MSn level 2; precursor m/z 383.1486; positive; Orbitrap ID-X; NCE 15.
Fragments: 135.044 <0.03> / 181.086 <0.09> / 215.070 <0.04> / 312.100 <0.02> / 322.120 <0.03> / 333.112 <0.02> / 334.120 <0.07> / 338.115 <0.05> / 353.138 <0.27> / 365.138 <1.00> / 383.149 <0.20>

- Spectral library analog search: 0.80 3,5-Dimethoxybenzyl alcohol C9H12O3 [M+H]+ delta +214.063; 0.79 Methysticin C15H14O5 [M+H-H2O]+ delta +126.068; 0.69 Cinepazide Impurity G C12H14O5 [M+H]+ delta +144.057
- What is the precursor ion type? [M+H-2H2O]+
- Possible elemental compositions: C22H26O8 (-0.8 ppm), C16H35O6PS2 (+2.8 ppm), C20H32Cl2N2OS (+2.9 ppm); 81 CHNOPSFCl formulas within 5 ppm
- Suggest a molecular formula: C22H26O8
- Likely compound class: Aryltetralin lignans
- SMILES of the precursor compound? C1(CO)C(c2cc(OC)c(OC)c(OC)c2)c2cc3c(cc2C(O)C1CO)OCO3
- Putative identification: Picropodophyllol
